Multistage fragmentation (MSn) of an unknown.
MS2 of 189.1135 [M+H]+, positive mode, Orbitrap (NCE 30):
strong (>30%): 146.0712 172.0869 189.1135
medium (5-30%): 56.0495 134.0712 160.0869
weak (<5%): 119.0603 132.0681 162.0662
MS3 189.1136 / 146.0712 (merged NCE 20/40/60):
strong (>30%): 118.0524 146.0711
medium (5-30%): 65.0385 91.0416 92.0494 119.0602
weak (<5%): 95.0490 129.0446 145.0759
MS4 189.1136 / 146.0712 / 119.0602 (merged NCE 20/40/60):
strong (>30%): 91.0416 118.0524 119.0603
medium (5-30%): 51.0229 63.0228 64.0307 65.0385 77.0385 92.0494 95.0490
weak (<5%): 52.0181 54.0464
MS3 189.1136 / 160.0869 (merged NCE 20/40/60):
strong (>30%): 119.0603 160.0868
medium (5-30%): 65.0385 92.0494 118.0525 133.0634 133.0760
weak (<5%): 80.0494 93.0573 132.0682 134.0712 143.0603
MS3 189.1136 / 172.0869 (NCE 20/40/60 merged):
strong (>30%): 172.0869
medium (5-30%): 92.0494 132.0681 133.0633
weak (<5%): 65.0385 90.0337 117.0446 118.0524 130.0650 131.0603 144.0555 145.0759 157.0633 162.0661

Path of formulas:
C10H13N4+, minus C2H5N gives C8H8N3+, minus CHN gives C7H7N2+
C10H13N4+, minus CH3N gives C9H10N3+
C10H13N4+, minus H3N gives C10H10N3+
{"formula": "C10H12N4", "smiles": "NC1CN(c2nc3ccccc3[nH]2)C1"}
